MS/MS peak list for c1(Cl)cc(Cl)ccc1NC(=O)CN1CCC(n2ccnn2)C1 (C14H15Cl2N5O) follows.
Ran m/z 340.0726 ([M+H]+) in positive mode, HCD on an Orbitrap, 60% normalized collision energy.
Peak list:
42.0337 29
55.0540 197
67.0414 46
68.0492 33
70.0649 57
80.0492 56
81.0445 60
82.0648 999
83.0727 47
94.0649 24
164.0262 44
171.9717 58
173.9874 98
178.0421 22
214.0190 30
